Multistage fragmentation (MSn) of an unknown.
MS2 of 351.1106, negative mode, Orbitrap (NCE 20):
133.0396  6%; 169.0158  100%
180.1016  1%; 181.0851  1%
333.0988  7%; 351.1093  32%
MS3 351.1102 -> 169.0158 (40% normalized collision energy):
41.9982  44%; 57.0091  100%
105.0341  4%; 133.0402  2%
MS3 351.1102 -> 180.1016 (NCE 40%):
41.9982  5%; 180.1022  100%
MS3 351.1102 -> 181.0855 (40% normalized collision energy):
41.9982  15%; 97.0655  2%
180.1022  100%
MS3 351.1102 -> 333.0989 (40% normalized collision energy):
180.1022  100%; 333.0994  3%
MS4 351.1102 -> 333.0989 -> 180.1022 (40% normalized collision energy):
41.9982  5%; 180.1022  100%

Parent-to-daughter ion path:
C17H20ClN2O4- -(C7H6ClNO2)-> C10H14NO2-
C17H20ClN2O4- -(H2O)-> C17H18ClN2O3- -(C7H4ClNO)-> C10H14NO2-
In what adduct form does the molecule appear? [M-H]-
State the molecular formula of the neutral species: C17H21ClN2O4
Predicted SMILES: C1(C)(C)C(C(=O)NNC(=O)c2ccccc2Cl)CCC1(C)C(=O)O
